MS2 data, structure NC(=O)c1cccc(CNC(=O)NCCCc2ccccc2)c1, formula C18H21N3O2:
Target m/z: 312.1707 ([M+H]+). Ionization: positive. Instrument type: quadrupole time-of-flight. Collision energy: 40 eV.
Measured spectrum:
strong (>30%): 160.040 [C9H6NO2+] 134.061 [C8H8NO+] 91.055 [C7H7+]
medium (5-30%): 179.086 136.113 [C9H14N+] 119.086 [C9H11+] 106.066 [C7H8N+] 89.039 [C7H5+]
